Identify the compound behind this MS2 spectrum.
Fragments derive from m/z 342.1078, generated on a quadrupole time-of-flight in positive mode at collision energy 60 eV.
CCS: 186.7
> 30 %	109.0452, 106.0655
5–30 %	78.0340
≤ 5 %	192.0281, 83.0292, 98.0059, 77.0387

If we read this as [M+H]+, the neutral should be 342.1078 - 1.0073 = 341.1005 Da.
Of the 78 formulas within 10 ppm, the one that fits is C18H16FN3OS (+2.1 ppm, RDBE 12).
Annotated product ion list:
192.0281 C10H7FNS+, loss of C8H10N2O
109.0452 C7H6F+, loss of C11H11N3OS; fluorobenzyl
106.0655 C7H8N+, loss of C11H9FN2OS
78.0340 C5H4N+, loss of C13H13FN2OS
Compound: O=C(NCCc1ccccn1)c1cnc(Cc2ccc(F)cc2)s1; Formula: C18H16FN3OS
